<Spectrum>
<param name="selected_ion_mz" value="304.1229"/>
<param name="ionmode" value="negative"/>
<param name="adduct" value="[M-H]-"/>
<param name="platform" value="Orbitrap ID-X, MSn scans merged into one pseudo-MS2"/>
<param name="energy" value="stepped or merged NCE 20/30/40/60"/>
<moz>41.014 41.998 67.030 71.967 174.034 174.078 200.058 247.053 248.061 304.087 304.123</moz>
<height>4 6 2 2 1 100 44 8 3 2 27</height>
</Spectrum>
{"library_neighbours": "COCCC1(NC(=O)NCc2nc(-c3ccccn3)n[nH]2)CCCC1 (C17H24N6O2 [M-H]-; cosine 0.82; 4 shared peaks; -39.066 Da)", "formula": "C14H19N5OS", "fragments": "248.061 C10H10N5OS-, 247.053 C10H9N5OS-, 200.058 C9H6N5O-, 174.078 C8H8N5-, 41.998 CNO-", "smiles": "N(C(=O)CSC(C)(C)C)c1n[nH]c(-c2cccc(C)n2)n1"}
